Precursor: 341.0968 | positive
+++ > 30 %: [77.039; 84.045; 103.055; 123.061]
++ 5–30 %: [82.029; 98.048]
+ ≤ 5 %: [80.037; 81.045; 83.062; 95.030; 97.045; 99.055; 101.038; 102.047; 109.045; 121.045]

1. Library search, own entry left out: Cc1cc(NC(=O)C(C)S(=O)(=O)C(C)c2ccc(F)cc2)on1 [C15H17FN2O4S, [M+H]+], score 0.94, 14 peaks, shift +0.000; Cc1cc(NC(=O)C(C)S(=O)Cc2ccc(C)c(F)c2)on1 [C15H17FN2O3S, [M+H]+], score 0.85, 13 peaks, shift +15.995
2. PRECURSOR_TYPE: [M+H]+
3. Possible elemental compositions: C15H17FN2O4S (+0.6 ppm), C19H9FN6 (+6.6 ppm), C17H15F3O4 (-8.0 ppm); 93 CHNOPSFCl formulas within 10 ppm
4. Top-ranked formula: C15H17FN2O4S
5. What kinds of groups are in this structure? amide, sulfone, benzene ring, aryl fluoride
6. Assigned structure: Cc1cc(NC(=O)C(C)S(=O)(=O)C(C)c2ccccc2F)on1
7. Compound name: 2-[1-(2-fluorophenyl)ethanesulfonyl]-N-(3-methyl-1,2-oxazol-5-yl)propanamide
8. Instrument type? Bruker timsTOF Pro 2
9. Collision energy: 60 eV
10. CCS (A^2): 174.9
